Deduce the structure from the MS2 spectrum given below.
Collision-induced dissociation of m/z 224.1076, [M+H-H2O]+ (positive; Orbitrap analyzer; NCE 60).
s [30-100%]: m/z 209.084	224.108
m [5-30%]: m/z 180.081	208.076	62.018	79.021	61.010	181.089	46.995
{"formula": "C15H15NO2", "groups": "carboxylic acid; aniline nitrogen; benzene ring", "smiles": "c1(C)cccc(Nc2ccccc2C(=O)O)c1C", "name": "mefenamic acid"}
